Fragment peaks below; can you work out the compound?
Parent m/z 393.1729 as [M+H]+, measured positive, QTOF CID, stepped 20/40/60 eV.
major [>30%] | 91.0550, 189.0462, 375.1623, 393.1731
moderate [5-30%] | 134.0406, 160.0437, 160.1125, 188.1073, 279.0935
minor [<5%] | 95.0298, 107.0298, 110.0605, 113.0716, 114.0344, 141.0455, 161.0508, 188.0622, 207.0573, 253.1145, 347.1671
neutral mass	392.1649
precursor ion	C22H22FN4O2+
neutral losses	H2O (water) to 375.1623
formula	C22H21FN4O2
rdbe	14
groups	amide, lactam, benzene ring, pyrazole, aryl fluoride
smiles	O=C(NC1CCCN(Cc2ccccc2)C1=O)c1ccn(-c2ccccc2F)n1
